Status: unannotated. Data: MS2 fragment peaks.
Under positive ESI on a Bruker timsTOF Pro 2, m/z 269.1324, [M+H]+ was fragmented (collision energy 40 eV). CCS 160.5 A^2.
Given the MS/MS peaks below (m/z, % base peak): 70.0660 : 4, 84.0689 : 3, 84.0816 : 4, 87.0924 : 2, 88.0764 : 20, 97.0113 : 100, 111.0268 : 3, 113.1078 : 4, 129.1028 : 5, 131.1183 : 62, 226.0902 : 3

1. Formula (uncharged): C13H20N2O2S
2. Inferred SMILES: O=C(CCc1cccs1)N1CCN(CCO)CC1
